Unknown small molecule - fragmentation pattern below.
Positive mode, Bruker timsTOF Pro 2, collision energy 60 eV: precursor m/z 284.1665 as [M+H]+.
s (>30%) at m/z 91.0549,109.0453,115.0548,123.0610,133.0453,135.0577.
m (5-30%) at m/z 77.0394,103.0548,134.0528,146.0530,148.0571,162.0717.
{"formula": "C15H22FNO3", "smiles": "COC(CN1CCOC(c2ccc(F)c(C)c2)C1)OC"}
